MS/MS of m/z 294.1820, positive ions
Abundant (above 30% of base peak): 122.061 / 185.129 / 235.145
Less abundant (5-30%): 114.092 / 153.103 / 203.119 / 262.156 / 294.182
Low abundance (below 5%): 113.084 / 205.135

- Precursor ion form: [M+H]+
- Candidate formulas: C15H23N3O3 (+2.7 ppm), C14H28ClNO3 (-3.6 ppm), C15H26ClF2N (+8.7 ppm); 14 CHNOPSFCl formulas within 10 ppm
- Which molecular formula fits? C15H23N3O3
- Losses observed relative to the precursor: CH4O (methanol) to 262.156
- Structural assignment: CNC(=O)C1(COC)CCCN1Cc1ncc(C2CC2)o1
- Which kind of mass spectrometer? Bruker timsTOF Pro 2
- CE: 20 eV
